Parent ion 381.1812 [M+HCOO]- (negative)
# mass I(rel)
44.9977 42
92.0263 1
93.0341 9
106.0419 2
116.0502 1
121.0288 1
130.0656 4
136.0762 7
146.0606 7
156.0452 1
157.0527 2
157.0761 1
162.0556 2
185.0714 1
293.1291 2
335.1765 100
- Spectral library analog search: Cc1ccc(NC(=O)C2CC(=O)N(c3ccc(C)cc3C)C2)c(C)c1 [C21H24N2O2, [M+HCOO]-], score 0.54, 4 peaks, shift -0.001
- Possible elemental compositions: C16H25ClN6 (+0.2 ppm), C16H24F4N2O (+1.5 ppm), C13H25F5N2O2 (-1.9 ppm), C14H21FN8O (+2.3 ppm), C21H24N2O2 (-2.3 ppm); 16 CHNOPSFCl formulas within 5 ppm
- Elemental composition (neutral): C21H24N2O2
- Which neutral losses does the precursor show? CH2O2 (formic acid from the adduct) to 335.1765
- In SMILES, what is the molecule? CC(C)Oc1cccc(CN(C)C(=O)Cc2c[nH]c3ccccc23)c1
- Instrument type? Orbitrap ID-X
- Energy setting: NCE 15/20/60 merged
